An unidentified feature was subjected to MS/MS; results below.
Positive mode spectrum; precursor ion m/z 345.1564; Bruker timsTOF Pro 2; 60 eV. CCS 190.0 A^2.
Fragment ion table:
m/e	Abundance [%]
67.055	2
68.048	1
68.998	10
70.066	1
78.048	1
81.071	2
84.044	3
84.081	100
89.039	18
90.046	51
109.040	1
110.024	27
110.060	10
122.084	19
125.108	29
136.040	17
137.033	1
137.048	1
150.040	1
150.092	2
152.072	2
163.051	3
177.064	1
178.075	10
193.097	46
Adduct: [M+H]+
Neutral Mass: 344.1485
Precursor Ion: C17H21N4O4+
Fragments: 193.097 C10H13N2O2+; 178.075 C9H10N2O2+; 136.040 C7H6NO2+; 125.108 C7H13N2+; 122.084 C7H10N2+; 110.060 C6H8NO+; 90.046 C7H6+; 89.039 C7H5+
Formula: C17H20N4O4
Groups: amide, nitro, benzene ring, pyrimidine
Smiles: Cc1nc(C(C)(C)C)[nH]c(=O)c1C(=O)NCc1cccc([N+](=O)[O-])c1
